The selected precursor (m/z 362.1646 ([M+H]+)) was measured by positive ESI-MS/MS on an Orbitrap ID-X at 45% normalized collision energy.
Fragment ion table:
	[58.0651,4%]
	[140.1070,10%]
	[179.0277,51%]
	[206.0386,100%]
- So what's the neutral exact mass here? 361.1572
- formula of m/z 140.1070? C8H14NO+
- Provide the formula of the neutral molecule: C17H23N5O2S
- Count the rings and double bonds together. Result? 9
- Identify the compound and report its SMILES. CCc1csc(-n2cc(C(=O)N3CCC4OCCN(C)C4C3)cn2)n1
